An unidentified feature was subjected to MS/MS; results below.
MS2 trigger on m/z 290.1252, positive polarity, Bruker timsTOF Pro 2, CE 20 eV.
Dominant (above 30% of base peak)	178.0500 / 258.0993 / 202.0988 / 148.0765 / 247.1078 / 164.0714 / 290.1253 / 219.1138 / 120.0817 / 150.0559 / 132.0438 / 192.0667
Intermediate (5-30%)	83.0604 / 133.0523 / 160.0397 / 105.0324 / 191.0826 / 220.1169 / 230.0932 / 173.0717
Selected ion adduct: [M+H]+. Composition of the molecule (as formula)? C13H15N5O3. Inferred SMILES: CCc1nnnn1CC(=O)Nc1ccc(C(=O)OC)cc1. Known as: methyl 4-[2-(5-ethyl-1H-1,2,3,4-tetrazol-1-yl)acetamido]benzoate.
